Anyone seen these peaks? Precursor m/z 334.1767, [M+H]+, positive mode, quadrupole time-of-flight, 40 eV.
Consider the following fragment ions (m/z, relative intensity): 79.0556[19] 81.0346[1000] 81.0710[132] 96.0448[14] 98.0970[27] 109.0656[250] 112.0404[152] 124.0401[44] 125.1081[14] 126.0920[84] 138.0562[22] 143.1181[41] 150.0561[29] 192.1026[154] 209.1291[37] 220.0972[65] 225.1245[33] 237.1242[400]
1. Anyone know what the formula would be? C17H23N3O4
2. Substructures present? amide; lactam; piperidine; furan
3. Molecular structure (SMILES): c1coc(CN2CC(C(=O)N3CC(C(N)=O)CCC3C)CC2=O)c1
